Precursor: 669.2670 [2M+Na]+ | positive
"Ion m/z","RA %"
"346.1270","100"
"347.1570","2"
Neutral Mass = 323.1382
Formula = C17H17N5O2
Fragments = 346.1270 C17H17N5NaO2+
Instrument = Bruker timsTOF Pro 2
Collision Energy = 20 eV
Ccs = 238.1
